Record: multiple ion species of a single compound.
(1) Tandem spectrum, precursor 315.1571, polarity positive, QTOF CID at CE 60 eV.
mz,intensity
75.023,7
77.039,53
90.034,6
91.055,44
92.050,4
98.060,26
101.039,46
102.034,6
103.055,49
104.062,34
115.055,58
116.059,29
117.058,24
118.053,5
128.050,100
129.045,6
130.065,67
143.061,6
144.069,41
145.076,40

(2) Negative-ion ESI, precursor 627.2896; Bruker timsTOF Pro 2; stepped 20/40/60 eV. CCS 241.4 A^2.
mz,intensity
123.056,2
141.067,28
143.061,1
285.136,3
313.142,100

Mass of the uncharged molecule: 314.1498 from 315.1571 as [M+H]+, 314.1484 from 627.2896 as [2M-H]-.
Question: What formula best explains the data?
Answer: C15H18N6O2
Question: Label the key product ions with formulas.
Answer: from the [2M-H]- precursor, 313.142 C15H17N6O2-, 141.067 C6H9N2O2-
Question: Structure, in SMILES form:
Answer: CC(NC(=O)C1CCCC(=O)N1)c1ccc(-c2nn[nH]n2)cc1
Question: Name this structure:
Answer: 6-oxo-N-{1-[4-(2H-1,2,3,4-tetrazol-5-yl)phenyl]ethyl}piperidine-2-carboxamide
